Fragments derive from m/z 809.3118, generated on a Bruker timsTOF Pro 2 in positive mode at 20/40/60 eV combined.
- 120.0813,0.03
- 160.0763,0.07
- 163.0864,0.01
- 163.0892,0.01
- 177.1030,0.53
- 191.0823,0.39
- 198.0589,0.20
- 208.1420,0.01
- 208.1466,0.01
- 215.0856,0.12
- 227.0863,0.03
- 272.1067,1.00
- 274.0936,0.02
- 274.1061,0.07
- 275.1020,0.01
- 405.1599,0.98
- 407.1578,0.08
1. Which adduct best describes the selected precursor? [2M+H]+
2. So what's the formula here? C19H24N4O4S
3. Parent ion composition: C38H49N8O8S2+
4. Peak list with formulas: 177.1030 C10H13N2O+, 160.0763 C10H10NO+
5. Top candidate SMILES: CNS(=O)(=O)Cc1ccc(CNC(=O)CNC(=O)NCc2ccccc2)cc1
